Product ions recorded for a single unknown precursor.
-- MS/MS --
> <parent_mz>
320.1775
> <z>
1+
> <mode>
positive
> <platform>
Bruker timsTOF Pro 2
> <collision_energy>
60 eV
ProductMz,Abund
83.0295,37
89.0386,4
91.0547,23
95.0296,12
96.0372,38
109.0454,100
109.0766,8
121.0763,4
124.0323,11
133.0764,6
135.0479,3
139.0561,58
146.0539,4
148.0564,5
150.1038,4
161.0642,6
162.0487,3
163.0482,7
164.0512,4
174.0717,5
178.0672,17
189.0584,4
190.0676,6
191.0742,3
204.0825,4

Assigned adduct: [M+H]+. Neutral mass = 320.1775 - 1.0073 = 319.1702 Da.
21 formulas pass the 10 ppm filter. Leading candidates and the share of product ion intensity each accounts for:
C10H22FN9S -0.2 ppm, 84%
C17H22FN3O2 +1.9 ppm, 96%
C10H19F2N9O +6.8 ppm, 90%
C14H26FN3O2S -8.6 ppm, 84%
Selected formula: C17H22FN3O2 (error +1.9 ppm, RDBE 8).
Assign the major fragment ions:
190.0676 C11H9FNO+, loss of C6H14N2O
178.0672 C10H9FNO+, loss of C7H14N2O
161.0642 C10H8FN+, loss of C7H15N2O2
139.0561 C8H8FO+, loss of C9H15N3O
109.0454 C7H6F+, loss of C10H17N3O2; fluorobenzyl
96.0372 C6H5F+, loss of C11H18N3O2
95.0296 C6H4F+, loss of C11H19N3O2
91.0547 C7H7+, loss of C10H16FN3O2; benzyl/tropylium
83.0295 C5H4F+, loss of C12H19N3O2
Annotation: COc1cc(F)cc(CNC2CCOC2c2cn(C)nc2C)c1, C17H22FN3O2
